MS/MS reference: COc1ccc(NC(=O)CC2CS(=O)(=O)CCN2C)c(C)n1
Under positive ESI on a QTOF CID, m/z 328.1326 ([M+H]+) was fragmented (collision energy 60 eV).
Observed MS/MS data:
strong (>30%): 124.0636 [C6H8N2O+]
medium (5-30%): 80.0503 [C5H6N+] 82.0661 [C5H8N+] 95.0609 [C5H7N2+] 96.0689 [C5H8N2+] 107.0610 [C6H7N2+] 122.0606 [C7H8NO+] 123.0562 [C6H7N2O+] 139.0871 [C7H11N2O+] 148.0435 [C5H10NO2S+] 149.0715 [C8H9N2O+] 150.0431 [C7H6N2O2+] 165.0664 [C8H9N2O2+] 166.0738 [C8H10N2O2+] 181.0983 [C9H13N2O2+]
weak (<5%): 138.0795 [C7H10N2O+]
